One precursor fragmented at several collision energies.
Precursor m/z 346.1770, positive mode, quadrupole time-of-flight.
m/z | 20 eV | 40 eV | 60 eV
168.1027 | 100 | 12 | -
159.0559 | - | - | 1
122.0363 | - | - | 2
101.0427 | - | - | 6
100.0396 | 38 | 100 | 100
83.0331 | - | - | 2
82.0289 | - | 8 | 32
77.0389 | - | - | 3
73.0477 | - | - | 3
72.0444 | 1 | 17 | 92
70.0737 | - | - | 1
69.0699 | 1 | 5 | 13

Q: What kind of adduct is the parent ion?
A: [M+H]+
Q: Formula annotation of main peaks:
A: 82.0289 C4H4NO+; 72.0444 C3H6NO+; 69.0699 C5H9+
Q: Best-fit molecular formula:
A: C18H23N3O4
Q: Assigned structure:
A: COc1ccc(-c2noc(CCC(=O)NC3CCCC3)n2)cc1OC
Q: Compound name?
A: N-cyclopentyl-3-[3-(3,4-dimethoxyphenyl)-1,2,4-oxadiazol-5-yl]propanamide
